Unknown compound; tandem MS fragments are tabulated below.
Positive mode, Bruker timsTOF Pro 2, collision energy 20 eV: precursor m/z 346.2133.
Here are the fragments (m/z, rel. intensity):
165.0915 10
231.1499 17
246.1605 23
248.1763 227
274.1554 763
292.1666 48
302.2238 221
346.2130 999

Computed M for [M+H]+: 346.2133 - 1.0073 = 345.2060
Q: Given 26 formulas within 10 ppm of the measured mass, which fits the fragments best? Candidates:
C19H27N3O3 +2.3 ppm, 100%
C17H32NO4P -2.5 ppm, 100%
C18H32ClNO3 -3.0 ppm, 99%
C13H28N7O2P +5.3 ppm, 100%
C12H24FN9O2 +6.7 ppm, 100%
Tie-break: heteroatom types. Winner C19H27N3O3 (+2.3 ppm, RDBE 8); runner-up C17H32NO4P needs more element kinds.
Peak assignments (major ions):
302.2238 C18H28N3O+, loss of carbon dioxide (CO2)
292.1666 C15H22N3O3+, loss of C4H6
274.1554 C15H20N3O2+, loss of C4H8O
248.1763 C14H22N3O+, loss of C5H6O2
The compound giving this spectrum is cyclobutyl 4-[4-(oxan-4-yl)pyrimidin-2-yl]piperidine-1-carboxylate, C19H27N3O3, SMILES O=C(OC1CCC1)N1CCC(c2nccc(C3CCOCC3)n2)CC1.
